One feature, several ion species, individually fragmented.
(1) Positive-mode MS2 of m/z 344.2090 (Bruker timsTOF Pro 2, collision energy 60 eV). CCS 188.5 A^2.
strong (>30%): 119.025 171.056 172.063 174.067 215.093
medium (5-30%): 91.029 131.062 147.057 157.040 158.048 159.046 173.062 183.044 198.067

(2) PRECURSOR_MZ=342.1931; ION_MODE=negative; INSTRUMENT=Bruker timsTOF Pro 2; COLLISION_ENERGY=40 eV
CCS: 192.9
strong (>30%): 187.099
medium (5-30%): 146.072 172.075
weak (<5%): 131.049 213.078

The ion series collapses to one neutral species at 343.2017 from 344.2090 as [M+H]+, 343.2004 from 342.1931 as [M-H]-.
Which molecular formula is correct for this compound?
C18H25N5O2
Major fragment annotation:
from the [M-H]- precursor, 213.078 C11H9N4O-; 187.099 C10H11N4-; 146.072 C8H8N3-
Tentative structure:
CCC1(CO)CCCN1C(=O)Nc1ccc(-n2nc(C)cc2C)nc1
